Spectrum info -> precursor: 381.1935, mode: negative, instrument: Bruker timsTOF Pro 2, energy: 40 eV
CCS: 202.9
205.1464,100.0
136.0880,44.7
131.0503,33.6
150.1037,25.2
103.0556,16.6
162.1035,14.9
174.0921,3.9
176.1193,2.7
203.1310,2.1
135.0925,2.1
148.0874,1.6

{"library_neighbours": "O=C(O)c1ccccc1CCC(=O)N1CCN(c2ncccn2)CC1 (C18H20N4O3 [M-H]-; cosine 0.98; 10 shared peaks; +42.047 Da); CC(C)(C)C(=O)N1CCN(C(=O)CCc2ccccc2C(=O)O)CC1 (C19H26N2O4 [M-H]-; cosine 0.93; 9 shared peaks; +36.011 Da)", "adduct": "[M-H]-", "formula": "C21H26N4O3", "precursor_ion": "C21H25N4O3-", "groups": "carboxylic acid; amide; benzene ring; piperazine; pyrimidine", "smiles": "CC(C)c1ccnc(N2CCN(C(=O)CCc3ccccc3C(=O)O)CC2)n1"}
